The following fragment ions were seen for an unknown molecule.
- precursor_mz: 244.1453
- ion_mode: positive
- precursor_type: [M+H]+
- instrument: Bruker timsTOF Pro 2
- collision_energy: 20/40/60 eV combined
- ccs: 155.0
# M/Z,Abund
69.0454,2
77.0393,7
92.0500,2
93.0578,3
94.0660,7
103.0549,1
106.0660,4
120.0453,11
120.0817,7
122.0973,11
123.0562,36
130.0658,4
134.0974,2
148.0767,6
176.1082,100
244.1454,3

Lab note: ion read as [M+H]+, so M = 244.1453 - 1.0073 = 243.1380 Da.
Searched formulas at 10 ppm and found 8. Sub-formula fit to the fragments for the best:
C11H18FN3O2 -1.2 ppm, 40%
C12H22NO2P -3.3 ppm, 22%
C14H17N3O +3.5 ppm, 100%
C7H14FN9 +9.9 ppm, 25%
Fragment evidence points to C14H17N3O; deviation +3.5 ppm, 8 rings plus double bonds.
My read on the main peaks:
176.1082 C11H14NO+, loss of C3H4N2
123.0562 C6H7N2O+, loss of C8H11N
122.0973 C8H12N+, loss of C6H6N2O
120.0453 C7H6NO+, loss of C7H12N2
77.0393 C6H5+, loss of C8H13N3O; phenyl
Compound: N-ethyl-N-phenyl-3-(1H-pyrazol-1-yl)propanamide. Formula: C14H17N3O. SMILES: CCN(C(=O)CCn1cccn1)c1ccccc1.
Positional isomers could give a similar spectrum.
